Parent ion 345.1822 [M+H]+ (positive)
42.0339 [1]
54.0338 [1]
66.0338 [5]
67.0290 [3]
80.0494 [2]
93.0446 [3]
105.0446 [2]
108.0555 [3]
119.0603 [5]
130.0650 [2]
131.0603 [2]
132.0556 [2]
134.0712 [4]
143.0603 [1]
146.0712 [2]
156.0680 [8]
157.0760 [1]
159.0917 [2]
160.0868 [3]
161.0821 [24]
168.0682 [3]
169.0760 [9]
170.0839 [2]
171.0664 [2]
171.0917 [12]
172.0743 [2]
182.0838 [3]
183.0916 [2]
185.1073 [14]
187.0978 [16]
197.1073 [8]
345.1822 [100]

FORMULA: C20H20N6
SMILES: Cc1cc(N2CC(n3c(C4CC4)nc4ccccc43)C2)n2nccc2n1
INSTRUMENT: Orbitrap ID-X, MSn scans merged into one pseudo-MS2
COLLISION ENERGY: merged NCE 20/40/45/60
